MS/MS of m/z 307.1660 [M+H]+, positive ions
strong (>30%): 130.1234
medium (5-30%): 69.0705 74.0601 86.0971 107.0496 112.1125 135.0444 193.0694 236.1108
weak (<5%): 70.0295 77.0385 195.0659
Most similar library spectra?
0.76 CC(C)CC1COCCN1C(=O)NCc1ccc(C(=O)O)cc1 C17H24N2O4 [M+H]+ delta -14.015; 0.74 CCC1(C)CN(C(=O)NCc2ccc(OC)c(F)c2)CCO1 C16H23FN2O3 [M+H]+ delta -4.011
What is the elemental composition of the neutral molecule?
C16H22N2O4
Write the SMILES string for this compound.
CCCC1CN(C(=O)NCc2ccc(C(=O)O)cc2)CCO1
Instrument:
Bruker timsTOF Pro 2
Energy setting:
40 eV
Collision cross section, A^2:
179.9
